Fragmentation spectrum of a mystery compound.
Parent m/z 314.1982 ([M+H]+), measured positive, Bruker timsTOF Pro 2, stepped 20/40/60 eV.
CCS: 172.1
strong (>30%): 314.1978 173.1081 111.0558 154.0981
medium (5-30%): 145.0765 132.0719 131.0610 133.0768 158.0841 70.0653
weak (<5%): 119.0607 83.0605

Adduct [M+H]+ -> M = 314.1982 - 1.0073 = 313.1909 Da
Formula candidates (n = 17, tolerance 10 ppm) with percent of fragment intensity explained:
C14H24FN5O2 -1.5 ppm, 47%
C17H23N5O +2.1 ppm, 93%
C15H28N3O2P -3.2 ppm, 44%
C16H28ClN3O -3.7 ppm, 38%
C14H27N5OS -8.6 ppm, 51%
Fragment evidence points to C17H23N5O; deviation +2.1 ppm, 9 rings plus double bonds.
Assign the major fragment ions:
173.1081 C11H13N2+, loss of C6H11N3O
158.0841 C10H10N2+, loss of C7H14N3O
154.0981 C7H12N3O+, loss of C10H12N2
145.0765 C9H9N2+, loss of C8H15N3O
133.0768 C8H9N2+, loss of C9H15N3O
131.0610 C8H7N2+, loss of C9H17N3O
119.0607 C7H7N2+, loss of C10H17N3O
111.0558 C5H7N2O+, loss of C12H17N3
70.0653 C4H8N+, loss of C13H16N4O
Substructure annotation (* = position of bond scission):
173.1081 *Cc1nc2ccccc2n1CCC
158.0841 *c1nc2ccccc2n1CCC
154.0981 *CN1CCN2C(=O)NCC2C1
119.0607 *c1nc2ccccc2n1*
The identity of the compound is CCCn1c(CN2CCN3C(=O)NCC3C2)nc2ccccc21, formula C17H23N5O.
